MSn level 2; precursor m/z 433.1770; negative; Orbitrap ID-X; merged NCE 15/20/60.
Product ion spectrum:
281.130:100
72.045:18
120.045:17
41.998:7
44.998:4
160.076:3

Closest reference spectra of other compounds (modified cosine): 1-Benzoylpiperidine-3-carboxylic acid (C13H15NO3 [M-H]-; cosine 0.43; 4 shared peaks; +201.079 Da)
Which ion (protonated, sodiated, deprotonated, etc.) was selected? [M+HCOO]-
What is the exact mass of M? 388.1787
Formula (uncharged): C24H24N2O3
Which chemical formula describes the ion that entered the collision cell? C25H25N2O5-
Note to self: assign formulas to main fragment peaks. 281.130 C17H17N2O2-; 120.045 C7H6NO-; 72.045 C3H6NO-; 41.998 CNO-
Structure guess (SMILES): CN(Cc1ccc(O)cc1)C(=O)CC(NC(=O)c1ccccc1)c1ccccc1
What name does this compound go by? N-[(4-hydroxyphenyl)methyl]-N-methyl-3-phenyl-3-(phenylformamido)propanamide
